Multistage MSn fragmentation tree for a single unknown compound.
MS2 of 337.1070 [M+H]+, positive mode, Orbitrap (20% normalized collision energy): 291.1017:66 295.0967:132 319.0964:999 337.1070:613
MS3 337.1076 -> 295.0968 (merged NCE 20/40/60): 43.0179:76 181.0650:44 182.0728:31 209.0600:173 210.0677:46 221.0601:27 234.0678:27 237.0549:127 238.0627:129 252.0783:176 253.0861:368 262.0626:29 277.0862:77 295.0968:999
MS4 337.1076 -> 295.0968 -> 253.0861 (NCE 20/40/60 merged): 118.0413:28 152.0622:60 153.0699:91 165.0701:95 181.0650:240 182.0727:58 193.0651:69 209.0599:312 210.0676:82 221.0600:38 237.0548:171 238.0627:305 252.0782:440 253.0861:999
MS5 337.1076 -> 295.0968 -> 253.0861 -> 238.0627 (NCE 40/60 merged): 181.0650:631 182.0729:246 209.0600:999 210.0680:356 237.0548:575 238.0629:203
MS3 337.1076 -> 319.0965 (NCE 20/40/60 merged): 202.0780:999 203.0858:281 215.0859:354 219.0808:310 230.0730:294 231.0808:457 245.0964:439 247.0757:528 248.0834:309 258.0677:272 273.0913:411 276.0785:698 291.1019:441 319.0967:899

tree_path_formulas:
C20H17O5+ -(C2H2O)-> C18H15O4+ -(C2H2O)-> C16H13O3+ -(CH3)-> C15H10O3+
C20H17O5+ -(H2O)-> C20H15O4+
1. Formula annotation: C20H16O5
2. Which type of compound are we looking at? Phenylpropanoids and polyketides / Angucyclines
3. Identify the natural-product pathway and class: Polyketides > Polycyclic aromatic polyketides > Angucyclines
4. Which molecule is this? 8-O-methyltetrangomycin
5. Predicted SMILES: COc1cccc2c1C(=O)c1ccc3c(c1C2=O)C(=O)CC(C)(O)C3
6. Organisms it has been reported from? Streptomyces tsusimaensis, Streptomyces mediolani, Streptomyces globisporus, Streptomyces capitiformicae and 1 more
